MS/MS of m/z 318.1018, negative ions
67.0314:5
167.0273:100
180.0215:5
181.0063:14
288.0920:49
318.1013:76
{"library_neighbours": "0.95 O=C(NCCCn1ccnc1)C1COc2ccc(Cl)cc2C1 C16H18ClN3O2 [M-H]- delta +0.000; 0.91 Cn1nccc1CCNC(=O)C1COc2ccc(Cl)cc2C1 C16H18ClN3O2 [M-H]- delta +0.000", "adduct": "[M-H]-", "neutral_mass": "319.1088", "candidate_formulas": "C16H18ClN3O2 (+1.0 ppm), C11H23F2NO3S2 (+1.0 ppm), C8H16F3N5O5 (-4.0 ppm), C10H20ClF2N3O4 (-6.2 ppm), C10H23Cl2N3O4 (+7.9 ppm); 55 CHNOPSFCl formulas within 10 ppm", "formula": "C16H18ClN3O2", "fragments": "288.0920 C15H15ClN3O-; 181.0063 C9H6ClO2-; 180.0215 C9H7ClNO-; 167.0273 C9H8ClO-; 67.0314 C3H3N2-", "groups": "amide, benzene ring, pyrazole, aryl chloride", "smiles": "O=C(NCCCn1cccn1)C1COc2ccc(Cl)cc2C1", "instrument": "Bruker timsTOF Pro 2", "collision_energy": "20 eV", "ccs": "177.7"}
